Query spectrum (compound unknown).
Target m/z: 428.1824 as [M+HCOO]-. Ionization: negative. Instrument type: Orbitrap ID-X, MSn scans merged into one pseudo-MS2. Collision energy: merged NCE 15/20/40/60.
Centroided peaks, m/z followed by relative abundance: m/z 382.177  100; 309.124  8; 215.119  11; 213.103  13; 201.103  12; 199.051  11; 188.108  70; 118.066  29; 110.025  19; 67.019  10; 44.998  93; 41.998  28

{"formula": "C21H25N3O4", "name": "7-BUTANAMIDO-2-(FURAN-2-CARBONYL)-N,N-DIMETHYL-1,2,3,4-TETRAHYDROISOQUINOLINE-3-CARBOXAMIDE", "smiles": "CCCC(=O)Nc1ccc2c(c1)CN(C(=O)c1ccco1)C(C(=O)N(C)C)C2"}
